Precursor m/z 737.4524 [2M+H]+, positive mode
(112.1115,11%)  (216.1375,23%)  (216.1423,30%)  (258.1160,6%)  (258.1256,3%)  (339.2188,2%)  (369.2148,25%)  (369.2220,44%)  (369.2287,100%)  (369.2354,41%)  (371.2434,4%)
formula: C21H28N4O2
groups: amide; tertiary amine; benzene ring; piperidine; pyrazole
smiles: Cc1nn(C)cc1CC(=O)NC1CC2(CCN(C)CC2)Oc2ccccc21
instrument: Bruker timsTOF Pro 2
collision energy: 40 eV
ccs: 279.7
